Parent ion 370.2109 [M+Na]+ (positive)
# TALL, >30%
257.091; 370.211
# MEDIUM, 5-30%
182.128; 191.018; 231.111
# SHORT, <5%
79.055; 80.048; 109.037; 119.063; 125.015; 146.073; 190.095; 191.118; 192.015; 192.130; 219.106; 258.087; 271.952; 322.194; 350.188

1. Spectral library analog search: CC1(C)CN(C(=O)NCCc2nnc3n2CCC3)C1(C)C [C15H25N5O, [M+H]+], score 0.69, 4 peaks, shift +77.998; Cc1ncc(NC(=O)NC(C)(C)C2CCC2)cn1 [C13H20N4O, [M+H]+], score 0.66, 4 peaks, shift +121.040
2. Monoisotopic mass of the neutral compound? 347.2209
3. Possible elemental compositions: C19H29N3O3 (+2.3 ppm), C17H26FN7 (-4.9 ppm), C12H26FN9O2 (+6.7 ppm), C19H32ClF2N (+7.3 ppm); 19 CHNOPSFCl formulas within 10 ppm
4. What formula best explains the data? C19H29N3O3
5. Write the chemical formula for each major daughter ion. 257.091 C12H14N2NaO3+
6. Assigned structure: COc1ccccc1CCNC(=O)CNC(=O)NC1CCC(C)CC1
7. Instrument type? Bruker timsTOF Pro 2
8. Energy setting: 40 eV
9. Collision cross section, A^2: 190.0
